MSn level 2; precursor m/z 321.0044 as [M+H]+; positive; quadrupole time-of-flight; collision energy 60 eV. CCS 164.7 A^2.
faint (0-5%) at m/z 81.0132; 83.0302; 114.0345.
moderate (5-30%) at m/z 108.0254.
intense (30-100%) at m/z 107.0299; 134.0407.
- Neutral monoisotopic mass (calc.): 319.9961
- What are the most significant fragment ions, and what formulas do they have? 134.0407 C8H5FN+; 107.0299 C7H4F+
- Which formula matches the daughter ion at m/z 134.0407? C8H5FN+
- Product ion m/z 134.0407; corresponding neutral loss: C6H6BrNO
- Which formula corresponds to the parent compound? C14H10BrFN2O
- Annotated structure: O=c1c(C)cc(Br)cn1Cc1ccc(C#N)cc1F
